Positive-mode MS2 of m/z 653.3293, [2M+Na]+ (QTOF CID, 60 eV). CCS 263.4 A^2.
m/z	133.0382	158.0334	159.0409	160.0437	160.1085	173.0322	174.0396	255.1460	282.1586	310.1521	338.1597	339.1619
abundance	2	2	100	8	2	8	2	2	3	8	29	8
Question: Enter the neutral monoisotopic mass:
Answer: 315.1695
Question: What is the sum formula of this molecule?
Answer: C16H21N5O2
Question: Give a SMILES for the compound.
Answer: Cc1cn2nnc(C(=O)NC(C)C3CC4CCC3C4)c2c(=O)[nH]1
